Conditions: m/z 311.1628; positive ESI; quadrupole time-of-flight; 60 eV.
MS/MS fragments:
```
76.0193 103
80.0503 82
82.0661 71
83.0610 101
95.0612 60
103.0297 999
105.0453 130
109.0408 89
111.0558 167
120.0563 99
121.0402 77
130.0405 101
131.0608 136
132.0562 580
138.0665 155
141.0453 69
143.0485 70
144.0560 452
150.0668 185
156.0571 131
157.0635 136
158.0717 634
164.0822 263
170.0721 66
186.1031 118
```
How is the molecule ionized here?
[M+H]+
What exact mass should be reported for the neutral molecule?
310.1542
Formula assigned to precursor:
C16H19N6O+
Which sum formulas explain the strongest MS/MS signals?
164.0822 C8H10N3O+, 158.0717 C9H8N3+, 150.0668 C7H8N3O+, 144.0560 C8H6N3+, 138.0665 C6H8N3O+, 132.0562 C7H6N3+, 111.0558 C5H7N2O+, 103.0297 C6H3N2+
Which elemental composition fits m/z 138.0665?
C6H8N3O+
From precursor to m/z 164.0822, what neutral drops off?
C8H9N3
Formula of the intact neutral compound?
C16H18N6O
RDB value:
11
Substructures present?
aniline nitrogen; nitrile; pyridine; piperidine
SMILES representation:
c1(C#N)ccc(NC2CCCN(c3nccn(C)c3=O)C2)nc1
